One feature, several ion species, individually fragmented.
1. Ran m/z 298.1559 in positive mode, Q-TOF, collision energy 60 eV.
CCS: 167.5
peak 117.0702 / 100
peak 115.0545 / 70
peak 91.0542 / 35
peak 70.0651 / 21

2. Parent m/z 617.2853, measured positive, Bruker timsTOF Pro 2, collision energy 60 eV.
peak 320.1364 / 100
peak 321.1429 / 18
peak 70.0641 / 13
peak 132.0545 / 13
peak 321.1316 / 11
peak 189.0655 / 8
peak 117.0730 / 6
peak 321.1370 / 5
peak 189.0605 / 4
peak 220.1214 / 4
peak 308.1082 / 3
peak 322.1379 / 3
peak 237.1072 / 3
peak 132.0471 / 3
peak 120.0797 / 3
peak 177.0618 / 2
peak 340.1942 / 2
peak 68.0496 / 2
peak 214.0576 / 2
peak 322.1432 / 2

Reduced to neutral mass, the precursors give 297.1486 from 298.1559 as [M+H]+, 297.1480 from 617.2853 as [2M+Na]+.
Formula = C17H19N3O2
Fragments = from the [M+H]+ precursor, 117.0702 C9H9+; 115.0545 C9H7+; 91.0542 C7H7+; 70.0651 C4H8N+
Smiles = Cc1nc(C2CCCN2C(=O)C2CCc3ccccc32)no1
